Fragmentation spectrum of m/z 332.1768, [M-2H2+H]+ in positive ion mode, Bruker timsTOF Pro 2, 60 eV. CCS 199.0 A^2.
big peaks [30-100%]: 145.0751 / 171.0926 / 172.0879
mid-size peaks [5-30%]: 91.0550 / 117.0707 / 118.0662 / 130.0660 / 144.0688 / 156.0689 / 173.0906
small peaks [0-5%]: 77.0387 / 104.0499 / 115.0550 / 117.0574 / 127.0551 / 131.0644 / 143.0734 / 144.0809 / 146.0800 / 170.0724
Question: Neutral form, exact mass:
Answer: 335.1998
Question: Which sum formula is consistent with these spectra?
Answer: C21H25N3O
Question: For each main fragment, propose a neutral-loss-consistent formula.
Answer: 172.0879 C10H10N3+; 171.0926 C11H11N2+; 145.0751 C9H9N2+; 144.0688 C9H8N2+; 118.0662 C8H8N+
Question: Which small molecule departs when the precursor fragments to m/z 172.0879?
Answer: C11H12O
Question: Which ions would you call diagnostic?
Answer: 91.0550 = benzyl/tropylium
Question: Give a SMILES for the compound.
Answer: CCN(CC(=O)NCCc1ccccc1)C(C)c1ccc(C#N)cc1
